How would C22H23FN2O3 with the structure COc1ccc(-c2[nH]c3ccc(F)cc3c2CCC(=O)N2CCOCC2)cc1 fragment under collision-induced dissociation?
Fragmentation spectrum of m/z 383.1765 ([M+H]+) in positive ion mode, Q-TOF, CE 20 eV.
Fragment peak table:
88.0769 | 54 <C4H10NO+>
254.0981 | 999 <C16H13FNO+>
296.1085 | 36 <C18H15FNO2+>
383.1767 | 316 <C22H24FN2O3+>
Ion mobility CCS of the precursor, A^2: 191.2
